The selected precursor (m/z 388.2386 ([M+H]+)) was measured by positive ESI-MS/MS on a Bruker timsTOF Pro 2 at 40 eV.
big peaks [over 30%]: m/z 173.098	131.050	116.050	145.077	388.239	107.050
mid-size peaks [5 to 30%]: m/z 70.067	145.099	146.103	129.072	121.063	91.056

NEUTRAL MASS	387.2311
PRECURSOR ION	C25H30N3O+
FRAGMENTS	173.098 C12H13O+, 145.077 C9H9N2+, 131.050 C9H7O+, 129.072 C10H9+, 116.050 C8H6N+, 107.050 C7H7O+, 91.056 C7H7+, 70.067 C4H8N+
FORMULA	C25H29N3O
RDBE	13
GROUPS	secondary amine, tertiary amine, nitrile, benzene ring, piperidine
SMILES	N#Cc1cccc(CN2CCC(NC3CC4(CCC4)Oc4ccccc43)CC2)c1
